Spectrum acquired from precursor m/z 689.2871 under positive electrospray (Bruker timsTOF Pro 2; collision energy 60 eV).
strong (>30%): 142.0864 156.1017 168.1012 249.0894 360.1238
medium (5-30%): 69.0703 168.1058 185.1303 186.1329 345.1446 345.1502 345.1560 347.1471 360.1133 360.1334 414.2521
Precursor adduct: [2M+H]+. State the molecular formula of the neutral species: C15H24N2O5S. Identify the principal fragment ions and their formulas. 249.0894 C9H17N2O4S+; 69.0703 C5H9+. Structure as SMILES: CC1CN(S(=O)(=O)C2CN(C(=O)C3CCCC3)C2)CC1C(=O)O. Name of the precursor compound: rac-(3R,4R)-1-[(1-cyclopentanecarbonylazetidin-3-yl)sulfonyl]-4-methylpyrrolidine-3-carboxylic acid.
